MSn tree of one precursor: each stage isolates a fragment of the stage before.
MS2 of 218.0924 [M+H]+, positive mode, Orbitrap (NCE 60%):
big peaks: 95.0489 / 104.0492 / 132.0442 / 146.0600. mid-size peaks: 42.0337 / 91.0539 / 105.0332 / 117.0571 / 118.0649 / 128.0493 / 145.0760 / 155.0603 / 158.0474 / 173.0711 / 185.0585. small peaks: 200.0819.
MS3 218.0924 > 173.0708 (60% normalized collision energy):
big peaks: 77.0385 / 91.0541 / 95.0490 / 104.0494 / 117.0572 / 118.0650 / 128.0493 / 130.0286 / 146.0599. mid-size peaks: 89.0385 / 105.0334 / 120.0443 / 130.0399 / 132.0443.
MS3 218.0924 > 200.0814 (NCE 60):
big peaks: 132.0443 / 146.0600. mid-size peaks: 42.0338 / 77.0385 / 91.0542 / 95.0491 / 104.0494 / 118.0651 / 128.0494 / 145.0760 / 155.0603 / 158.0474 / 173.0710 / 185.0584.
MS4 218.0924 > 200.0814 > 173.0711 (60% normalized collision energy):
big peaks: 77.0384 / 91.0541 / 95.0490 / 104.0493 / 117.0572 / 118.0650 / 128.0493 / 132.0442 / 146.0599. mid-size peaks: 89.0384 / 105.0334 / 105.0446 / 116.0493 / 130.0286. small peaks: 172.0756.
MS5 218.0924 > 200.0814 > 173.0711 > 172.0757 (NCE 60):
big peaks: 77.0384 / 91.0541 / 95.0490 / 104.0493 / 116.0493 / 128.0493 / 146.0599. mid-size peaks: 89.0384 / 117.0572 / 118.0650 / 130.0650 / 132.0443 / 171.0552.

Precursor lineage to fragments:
C11H12N3O2+ -(CH3NO)-> C10H9N2O+
C11H12N3O2+ -(H2O)-> C11H10N3O+ -(CHN)-> C10H9N2O+
Q: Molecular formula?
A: C11H11N3O2
Q: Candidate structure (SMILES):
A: Cn1cc(Nc2ccccc2)c(C(=O)O)n1
